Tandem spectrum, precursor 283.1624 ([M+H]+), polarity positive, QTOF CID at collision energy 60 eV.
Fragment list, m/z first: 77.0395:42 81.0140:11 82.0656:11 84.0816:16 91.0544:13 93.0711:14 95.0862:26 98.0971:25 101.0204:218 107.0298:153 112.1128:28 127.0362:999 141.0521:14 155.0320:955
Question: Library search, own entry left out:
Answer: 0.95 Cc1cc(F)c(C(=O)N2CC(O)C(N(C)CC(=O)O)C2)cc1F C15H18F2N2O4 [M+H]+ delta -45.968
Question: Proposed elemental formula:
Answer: C15H20F2N2O
Question: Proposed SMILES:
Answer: Cc1cc(F)c(C(=O)N2CCCC(C)C2CN)cc1F
